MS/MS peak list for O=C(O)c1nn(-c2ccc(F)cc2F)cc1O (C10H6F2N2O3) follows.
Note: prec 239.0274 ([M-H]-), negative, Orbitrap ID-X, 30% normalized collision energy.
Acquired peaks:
strong (>30%): 113.0204 [C6H3F2-] 168.0263
medium (5-30%): 128.0314 148.0200
weak (<5%): 120.0251 157.0103 111.0248 239.0273 [C10H5F2N2O3-]
